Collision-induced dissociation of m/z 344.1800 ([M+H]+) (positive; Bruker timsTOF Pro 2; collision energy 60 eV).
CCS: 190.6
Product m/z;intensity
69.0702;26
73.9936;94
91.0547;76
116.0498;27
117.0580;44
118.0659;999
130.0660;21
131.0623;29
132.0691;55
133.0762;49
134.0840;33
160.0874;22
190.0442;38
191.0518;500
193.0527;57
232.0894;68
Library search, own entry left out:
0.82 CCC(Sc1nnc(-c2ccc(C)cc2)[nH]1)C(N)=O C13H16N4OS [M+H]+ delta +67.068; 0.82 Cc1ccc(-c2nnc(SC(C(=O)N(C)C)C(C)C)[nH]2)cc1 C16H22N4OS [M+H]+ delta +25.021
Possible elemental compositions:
C15H28ClF2NO3 (+0.4 ppm), C19H25N3OS (+2.6 ppm), C13H27F2N3O3S (-4.1 ppm), C15H31ClFNO2S (-6.1 ppm), C13H30ClN3O3S (+9.0 ppm); 42 CHNOPSFCl formulas within 10 ppm
Which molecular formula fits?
C19H25N3OS
Annotation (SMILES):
C=CCn1c(SC2CC(C)OC(C)C2)nnc1-c1cccc(C)c1
